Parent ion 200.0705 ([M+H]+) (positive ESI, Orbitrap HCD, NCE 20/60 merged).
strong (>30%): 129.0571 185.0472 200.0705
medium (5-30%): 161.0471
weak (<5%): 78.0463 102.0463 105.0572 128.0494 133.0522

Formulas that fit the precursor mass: C12H9NO2 (-0.5 ppm), C7H10ClN5 (+3.8 ppm), C5H9N7S (-4.0 ppm); 4 CHNOPSFCl formulas within 5 ppm
Which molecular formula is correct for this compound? C12H9NO2
What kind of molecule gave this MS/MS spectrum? Furanoquinolines
Tentative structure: COc1c2ccccc2nc2occc12
Can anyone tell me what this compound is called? Dictamnine
